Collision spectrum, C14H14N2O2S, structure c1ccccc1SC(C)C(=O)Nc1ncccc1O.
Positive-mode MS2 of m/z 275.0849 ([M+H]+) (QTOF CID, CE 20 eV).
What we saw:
	111.056   999
	275.085   606
	137.043   492
	166.074   310
	165.067   213
	110.048   102
